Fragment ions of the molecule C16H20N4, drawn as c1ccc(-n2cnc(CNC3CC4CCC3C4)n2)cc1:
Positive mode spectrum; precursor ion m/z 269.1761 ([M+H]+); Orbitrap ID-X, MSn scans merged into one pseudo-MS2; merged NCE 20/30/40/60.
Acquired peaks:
51.0229 : 252; 53.0386 : 29; 55.0541 : 148; 67.0540 : 263; 77.0385 : 173; 91.0416 : 63; 93.0696 : 48; 95.0491 : 319; 95.0853 : 399; 102.0463 : 23; 103.0541 : 999; 105.0447 : 47; 131.0603 : 34; 146.0711 : 34; 158.0712 : 587; 175.0979 : 404; 269.1761 : 423
